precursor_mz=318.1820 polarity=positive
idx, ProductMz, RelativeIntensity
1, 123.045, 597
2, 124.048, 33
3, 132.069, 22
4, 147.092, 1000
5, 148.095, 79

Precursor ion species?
[M+H]+
Candidate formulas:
C10H23N9OS (+0.3 ppm), C17H23N3O3 (+2.5 ppm), C11H25F2N3O5 (-4.7 ppm); 22 CHNOPSFCl formulas within 10 ppm
What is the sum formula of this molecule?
C17H23N3O3
Annotated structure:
c1(C(=O)N2CC(OC)CC2c2nc(C)c(C)[nH]2)c(C)coc1C
Which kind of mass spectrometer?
Bruker timsTOF Pro 2
Which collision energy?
40 eV
CCS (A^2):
176.2
